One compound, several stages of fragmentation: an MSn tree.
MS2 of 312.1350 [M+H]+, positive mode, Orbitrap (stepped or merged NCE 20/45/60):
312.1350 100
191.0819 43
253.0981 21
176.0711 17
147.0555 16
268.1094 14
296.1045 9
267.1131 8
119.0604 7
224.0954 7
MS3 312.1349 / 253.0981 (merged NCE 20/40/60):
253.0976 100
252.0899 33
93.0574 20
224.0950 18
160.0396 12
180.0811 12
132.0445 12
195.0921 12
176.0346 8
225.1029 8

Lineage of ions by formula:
C17H18N3O3+, minus C2H5NO gives C15H13N2O2+
- Which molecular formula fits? C17H17N3O3
- Chemical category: Benzodiazepines
- Can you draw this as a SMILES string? COc1cc2c(cc1OC)C(c1ccc(N)cc1)=NNC(=O)C2
- Name: CFM-2
